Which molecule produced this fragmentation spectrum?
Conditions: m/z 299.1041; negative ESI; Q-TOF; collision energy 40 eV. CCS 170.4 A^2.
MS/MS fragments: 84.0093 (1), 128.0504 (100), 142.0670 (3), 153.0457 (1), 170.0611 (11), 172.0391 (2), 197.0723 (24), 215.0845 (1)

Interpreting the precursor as [M-H]- gives M = 299.1041 + 1.0073, i.e. 300.1114 Da.
Of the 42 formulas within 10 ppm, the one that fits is C16H16N2O4 (+1.2 ppm, RDBE 10).
The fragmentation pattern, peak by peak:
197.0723 C12H9N2O-, loss of C4H6O3
170.0611 C11H8NO-, loss of C5H7NO3
128.0504 C9H6N-, loss of C7H9NO4
Fragment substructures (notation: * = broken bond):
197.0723 *CCN(*)C(=O)c1ccc2ncccc2c1
128.0504 *c1ccc2ncccc2c1
All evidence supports C16H16N2O4 with the connectivity C1CN(C(=O)c2ccc3ncccc3c2)C(CC(=O)O)CO1.
